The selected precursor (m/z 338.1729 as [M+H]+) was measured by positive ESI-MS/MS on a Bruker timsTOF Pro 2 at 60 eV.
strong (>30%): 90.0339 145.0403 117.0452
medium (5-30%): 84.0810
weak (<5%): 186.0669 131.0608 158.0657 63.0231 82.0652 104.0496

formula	C17H19N7O
precursor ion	C17H20N7O+
groups	amide, benzene ring, pyrrolidine, pyrazole
smiles	C1CC(Cn2cc(C)cn2)N(C(=O)c2ccccc2-n2cnnn2)C1
